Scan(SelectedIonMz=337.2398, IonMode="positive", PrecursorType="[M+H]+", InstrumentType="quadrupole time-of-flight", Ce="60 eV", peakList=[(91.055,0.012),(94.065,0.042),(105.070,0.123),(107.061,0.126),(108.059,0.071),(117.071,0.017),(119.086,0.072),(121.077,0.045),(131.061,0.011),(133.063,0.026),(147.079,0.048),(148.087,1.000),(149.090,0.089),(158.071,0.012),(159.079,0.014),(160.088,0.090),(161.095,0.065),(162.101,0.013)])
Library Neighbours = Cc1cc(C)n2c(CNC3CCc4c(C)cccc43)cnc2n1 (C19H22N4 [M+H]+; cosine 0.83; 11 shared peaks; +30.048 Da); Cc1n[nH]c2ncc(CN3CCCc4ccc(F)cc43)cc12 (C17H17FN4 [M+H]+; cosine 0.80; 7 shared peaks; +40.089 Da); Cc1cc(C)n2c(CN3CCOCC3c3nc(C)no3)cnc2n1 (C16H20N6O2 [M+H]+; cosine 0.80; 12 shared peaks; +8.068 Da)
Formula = C21H28N4
Fragments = 161.095 C9H11N3+; 160.088 C9H10N3+; 148.087 C8H10N3+; 119.086 C9H11+; 105.070 C8H9+
Groups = secondary amine, benzene ring, imidazole, pyrimidine
Smiles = CC(C)(C)C(NCc1cnc2nc(C)cc(C)n12)c1cccc(C)c1
Name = [2,2-dimethyl-1-(3-methylphenyl)propyl]({5,7-dimethylimidazo[1,2-a]pyrimidin-3-yl}methyl)amine
